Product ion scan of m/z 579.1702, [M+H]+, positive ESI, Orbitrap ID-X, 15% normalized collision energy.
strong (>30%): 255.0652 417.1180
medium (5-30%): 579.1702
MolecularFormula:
C27H30O14
Best-matching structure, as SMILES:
O=c1cc(-c2ccccc2)oc2cc(OC3OC(COC4OC(CO)C(O)C(O)C4O)C(O)C(O)C3O)cc(O)c12
Compound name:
Chrysin 7-O-beta-gentiobioside
Which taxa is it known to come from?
Spartium junceum
